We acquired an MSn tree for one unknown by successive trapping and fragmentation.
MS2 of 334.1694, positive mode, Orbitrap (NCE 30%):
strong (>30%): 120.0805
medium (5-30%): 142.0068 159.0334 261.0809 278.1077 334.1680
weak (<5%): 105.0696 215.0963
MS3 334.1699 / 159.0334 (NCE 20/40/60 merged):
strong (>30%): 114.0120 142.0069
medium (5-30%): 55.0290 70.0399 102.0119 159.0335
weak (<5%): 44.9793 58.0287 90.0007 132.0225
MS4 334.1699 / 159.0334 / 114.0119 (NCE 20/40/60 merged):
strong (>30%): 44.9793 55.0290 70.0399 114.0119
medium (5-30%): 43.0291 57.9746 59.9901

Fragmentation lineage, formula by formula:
C16H24N5OS+, minus C12H17N gives C4H7N4OS+, minus CH3NO gives C3H4N3S+
adduct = [M+H]+
formula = C16H23N5OS
smiles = Cc1ccc(CNn2cnnc2SCC(=O)NC(C)(C)C)cc1
